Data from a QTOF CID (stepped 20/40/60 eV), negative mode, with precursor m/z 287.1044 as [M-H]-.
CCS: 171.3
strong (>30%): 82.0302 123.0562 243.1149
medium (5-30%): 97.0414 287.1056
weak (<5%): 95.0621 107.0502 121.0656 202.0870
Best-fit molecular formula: C15H16N2O4. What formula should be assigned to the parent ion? C15H15N2O4-. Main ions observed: 243.1149 C14H15N2O2-, 123.0562 C6H7N2O-, 121.0656 C8H9O-, 97.0414 C4H5N2O-, 82.0302 C4H4NO-. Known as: 2-[(7-methyl-2,3,4,5-tetrahydro-1,4-benzoxazepin-4-yl)methyl]-1,3-oxazole-4-carboxylic acid. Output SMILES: n1c(C(=O)O)coc1CN1CCOc2ccc(C)cc2C1.
